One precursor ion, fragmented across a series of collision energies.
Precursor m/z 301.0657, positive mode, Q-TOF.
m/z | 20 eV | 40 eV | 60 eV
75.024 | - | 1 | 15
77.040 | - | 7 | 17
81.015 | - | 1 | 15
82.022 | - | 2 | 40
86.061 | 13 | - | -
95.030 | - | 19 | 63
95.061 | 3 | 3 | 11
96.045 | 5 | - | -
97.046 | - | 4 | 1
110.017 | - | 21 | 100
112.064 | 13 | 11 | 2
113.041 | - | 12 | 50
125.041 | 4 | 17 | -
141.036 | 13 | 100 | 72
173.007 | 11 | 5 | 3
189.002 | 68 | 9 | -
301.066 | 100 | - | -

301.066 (C12H14FN2O4S+) dominates at low energy and 110.017 (C6H3FO+) at high energy.
Adduct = [M+H]+
Formula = C12H13FN2O4S
Smiles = COc1ccc(S(=O)(=O)Nc2onc(C)c2C)c(F)c1
Name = N-(3,4-dimethyl-1,2-oxazol-5-yl)-2-fluoro-4-methoxybenzene-1-sulfonamide
